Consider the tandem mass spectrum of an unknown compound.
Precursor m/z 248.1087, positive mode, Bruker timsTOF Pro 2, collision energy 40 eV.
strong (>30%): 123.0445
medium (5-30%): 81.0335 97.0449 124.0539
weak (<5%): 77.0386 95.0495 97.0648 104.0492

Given [M+H]+, one obtains M = 248.1087 - 1.0073 = 247.1014 Da.
Taking C14H14FNO2 from the 13 candidates at 10 ppm (+2.3 ppm error, RDBE 8).
Fragment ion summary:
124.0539 C7H7FN+, loss of C7H8O2
123.0445 C7H7O2+, loss of C7H8FN
97.0648 C6H9O+, loss of C8H6FNO
97.0449 C6H6F+, loss of C8H9NO2
95.0495 C6H7O+, loss of C8H8FNO
81.0335 C5H5O+, loss of C9H10FNO
77.0386 C6H5+, loss of C8H10FNO2; phenyl
Record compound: N-(2-fluoro-4-methylphenyl)-2,5-dimethylfuran-3-carboxamide [C14H14FNO2] Cc1ccc(NC(=O)c2cc(C)oc2C)c(F)c1
